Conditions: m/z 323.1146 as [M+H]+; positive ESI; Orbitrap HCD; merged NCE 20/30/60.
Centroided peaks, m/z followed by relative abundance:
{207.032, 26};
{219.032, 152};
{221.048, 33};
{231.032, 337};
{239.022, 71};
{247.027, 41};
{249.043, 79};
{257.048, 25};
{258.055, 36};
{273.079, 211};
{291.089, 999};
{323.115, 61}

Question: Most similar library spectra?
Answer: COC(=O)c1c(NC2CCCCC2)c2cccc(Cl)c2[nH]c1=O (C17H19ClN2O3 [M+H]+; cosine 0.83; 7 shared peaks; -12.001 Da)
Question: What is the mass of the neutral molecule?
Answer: 322.1084
Question: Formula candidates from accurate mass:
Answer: C11H19ClF4N2O2 (+0.6 ppm), C14H21ClF2N2S (-2.7 ppm), C16H19ClN2O3 (-3.4 ppm); 32 CHNOPSFCl formulas within 5 ppm
Question: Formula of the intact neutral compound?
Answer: C16H19ClN2O3
Question: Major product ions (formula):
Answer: 291.089 C15H16ClN2O2+; 273.079 C15H14ClN2O+; 258.055 C14H11ClN2O+; 249.043 C12H10ClN2O2+; 247.027 C12H8ClN2O2+; 239.022 C10H8ClN2O3+; 231.032 C12H8ClN2O+; 219.032 C11H8ClN2O+
Question: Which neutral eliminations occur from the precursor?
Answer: CH4O (methanol) to 291.089
Question: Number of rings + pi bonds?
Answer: 8
Question: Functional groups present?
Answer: ester, methoxy, benzene ring, pyridine, aryl chloride
Question: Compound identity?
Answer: METHYL 8-CHLORO-4-[(3-METHYLBUTYL)AMINO]-2-OXO-1,2-DIHYDROQUINOLINE-3-CARBOXYLATE
Question: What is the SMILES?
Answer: COC(=O)c1c(NCCC(C)C)c2cccc(Cl)c2[nH]c1=O
